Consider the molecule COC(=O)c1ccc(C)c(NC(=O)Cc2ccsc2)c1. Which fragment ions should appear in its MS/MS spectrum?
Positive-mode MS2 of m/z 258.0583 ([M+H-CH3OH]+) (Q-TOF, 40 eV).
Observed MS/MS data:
97.0108 100 C5H5S+
104.0496 66 C7H6N+
160.0400 32 C9H6NO2+
77.0387 29 C6H5+
132.0447 24 C8H6NO+
186.0380 17 C11H8NS+
187.0450 15 C11H9NS+
106.0653 14 C7H8N+
79.0545 10
154.0656 9
168.0817 7
91.0546 6 C7H7+
